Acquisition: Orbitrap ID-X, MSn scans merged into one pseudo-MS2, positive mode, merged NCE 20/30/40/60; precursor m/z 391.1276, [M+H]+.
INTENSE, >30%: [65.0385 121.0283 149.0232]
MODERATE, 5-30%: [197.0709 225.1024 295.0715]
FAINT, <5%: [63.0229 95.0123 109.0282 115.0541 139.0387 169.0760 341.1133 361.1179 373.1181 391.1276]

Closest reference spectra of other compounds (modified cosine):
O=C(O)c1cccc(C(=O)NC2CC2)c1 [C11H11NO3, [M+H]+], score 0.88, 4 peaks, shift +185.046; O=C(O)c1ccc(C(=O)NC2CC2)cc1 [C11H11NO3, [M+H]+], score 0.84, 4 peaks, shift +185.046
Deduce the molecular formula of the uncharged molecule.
C22H18N2O5
Fragment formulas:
295.0715 C16H11N2O4+, 225.1024 C14H13N2O+, 149.0232 C8H5O3+, 121.0283 C7H5O2+, 65.0385 C5H5+
RDBE:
15
SMILES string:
O=C(Nc1ccc2c(c1)N(C(=O)c1ccco1)CCC2)c1ccc2c(c1)OCO2
